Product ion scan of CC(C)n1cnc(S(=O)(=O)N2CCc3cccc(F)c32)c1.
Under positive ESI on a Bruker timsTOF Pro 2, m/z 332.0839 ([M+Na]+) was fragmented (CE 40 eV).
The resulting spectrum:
122.0420; 7 | 130.0657; 7 | 132.0663; 100 | 133.0742; 38 | 133.0775; 9 | 134.0712; 7 | 146.0884; 4 | 148.0578; 7
